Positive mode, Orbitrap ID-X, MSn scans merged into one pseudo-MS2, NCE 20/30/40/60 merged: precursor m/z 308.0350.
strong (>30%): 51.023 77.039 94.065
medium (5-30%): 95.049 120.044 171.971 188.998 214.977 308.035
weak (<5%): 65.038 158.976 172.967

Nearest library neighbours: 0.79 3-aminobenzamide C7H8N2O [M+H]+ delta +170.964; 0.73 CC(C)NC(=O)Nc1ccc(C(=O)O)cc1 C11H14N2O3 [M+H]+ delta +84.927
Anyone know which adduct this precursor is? [M+H]+
Determine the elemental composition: C14H11Cl2N3O
Product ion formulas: 214.977 C8H5Cl2N2O+; 188.998 C7H7Cl2N2+; 171.971 C7H4Cl2N+; 120.044 C7H6NO+; 94.065 C6H8N+; 77.039 C6H5+
Output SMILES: O=C(NN=Cc1cccc(Cl)c1Cl)Nc1ccccc1
